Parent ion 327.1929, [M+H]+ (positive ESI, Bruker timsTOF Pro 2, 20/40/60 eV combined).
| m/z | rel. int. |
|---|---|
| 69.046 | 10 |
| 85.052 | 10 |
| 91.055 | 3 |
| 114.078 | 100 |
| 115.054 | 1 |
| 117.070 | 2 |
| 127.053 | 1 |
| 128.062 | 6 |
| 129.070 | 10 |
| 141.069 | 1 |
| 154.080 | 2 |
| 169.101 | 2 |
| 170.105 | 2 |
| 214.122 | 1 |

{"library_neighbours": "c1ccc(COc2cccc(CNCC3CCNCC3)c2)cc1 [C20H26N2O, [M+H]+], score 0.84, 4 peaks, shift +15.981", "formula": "C17H22N6O", "fragments": "129.070 C10H9+, 114.078 C3H8N5+, 85.052 C2H5N4+", "groups": "urea; benzene ring", "smiles": "Cn1nnc(CNC(=O)NC2C3CCC2Cc2ccccc2C3)n1"}
